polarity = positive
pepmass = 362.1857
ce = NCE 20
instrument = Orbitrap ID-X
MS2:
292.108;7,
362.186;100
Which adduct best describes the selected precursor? [M+H]+. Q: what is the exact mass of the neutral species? 361.1790. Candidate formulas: C22H23N3O2 (-1.7 ppm), C17H23F4N3O (+1.9 ppm), C9H28ClN9O2S (+2.5 ppm), C16H28ClF4NO (-3.1 ppm), C19H24FN3O3 (-4.8 ppm); 27 CHNOPSFCl formulas within 5 ppm. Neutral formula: C22H23N3O2. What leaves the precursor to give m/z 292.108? C5H10. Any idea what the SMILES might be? CC(C)CCN1C(=O)CCc2cc(NC(=O)c3ccc(C#N)cc3)ccc21.
